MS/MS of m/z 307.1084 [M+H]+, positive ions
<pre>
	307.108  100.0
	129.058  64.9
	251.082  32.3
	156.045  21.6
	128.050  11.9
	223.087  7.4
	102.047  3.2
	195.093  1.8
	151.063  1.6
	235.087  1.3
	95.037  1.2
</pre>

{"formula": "C18H14N2O3", "rdbe": "13", "groups": "amide, benzene ring, pyridine", "smiles": "O=C(Nc1ccc2c(c1)OCCO2)c1ccc2ncccc2c1", "instrument": "Bruker timsTOF Pro 2", "collision_energy": "stepped 20/40/60 eV", "ccs": "178.3"}
